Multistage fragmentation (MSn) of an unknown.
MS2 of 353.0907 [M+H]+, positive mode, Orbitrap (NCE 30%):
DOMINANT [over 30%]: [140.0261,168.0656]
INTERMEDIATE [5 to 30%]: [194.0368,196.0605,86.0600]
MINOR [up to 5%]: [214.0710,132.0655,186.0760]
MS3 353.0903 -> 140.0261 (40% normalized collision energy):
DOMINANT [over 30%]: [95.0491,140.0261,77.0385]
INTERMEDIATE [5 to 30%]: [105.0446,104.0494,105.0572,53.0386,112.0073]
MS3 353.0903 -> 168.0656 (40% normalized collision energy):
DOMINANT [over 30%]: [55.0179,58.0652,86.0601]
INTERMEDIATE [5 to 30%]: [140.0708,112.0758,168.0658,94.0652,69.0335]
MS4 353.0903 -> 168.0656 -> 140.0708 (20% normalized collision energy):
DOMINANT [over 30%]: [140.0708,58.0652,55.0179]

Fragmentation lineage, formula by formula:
C16H18ClN2O5+ -(C9H11NO5)-> C7H7ClN+
C16H18ClN2O5+ -(C8H8ClNO2)-> C8H10NO3+ -(CO)-> C7H10NO2+
{"formula": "C16H17ClN2O5", "smiles": "O=C(NC1(C(=O)O)CCOC1)C1CC(=O)N(c2ccccc2Cl)C1"}
